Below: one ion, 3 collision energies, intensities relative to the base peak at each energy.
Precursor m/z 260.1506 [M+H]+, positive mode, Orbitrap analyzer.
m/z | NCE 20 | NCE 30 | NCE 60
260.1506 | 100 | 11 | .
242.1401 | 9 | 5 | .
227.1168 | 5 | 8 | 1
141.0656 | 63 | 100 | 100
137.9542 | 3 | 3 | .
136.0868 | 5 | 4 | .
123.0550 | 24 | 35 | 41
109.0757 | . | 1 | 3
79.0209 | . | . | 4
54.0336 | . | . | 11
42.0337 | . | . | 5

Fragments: 123.0550 C6H7N2O+
Formula: C13H17N5O
Smiles: c1ccnc(N(C)C)c1NC(=O)c1cc(C)n(C)n1
